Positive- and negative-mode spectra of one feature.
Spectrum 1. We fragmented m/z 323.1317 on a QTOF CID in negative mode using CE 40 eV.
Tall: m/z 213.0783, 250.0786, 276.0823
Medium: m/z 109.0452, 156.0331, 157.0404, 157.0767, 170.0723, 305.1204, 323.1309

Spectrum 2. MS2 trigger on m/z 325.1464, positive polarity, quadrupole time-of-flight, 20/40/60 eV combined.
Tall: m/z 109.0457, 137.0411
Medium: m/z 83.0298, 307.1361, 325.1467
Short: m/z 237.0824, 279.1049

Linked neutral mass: 324.1390 from 323.1317 as [M-H]-; 324.1391 from 325.1464 as [M+H]+
formula: C18H17FN4O
fragments: from the [M+H]+ precursor, 307.1361 C18H16FN4+; 137.0411 C8H6FO+; 109.0457 C7H6F+
smiles: CCc1n[nH]c(-c2ccccc2NC(=O)c2ccc(C)c(F)c2)n1
name: N-[2-(3-ethyl-1H-1,2,4-triazol-5-yl)phenyl]-3-fluoro-4-methylbenzamide
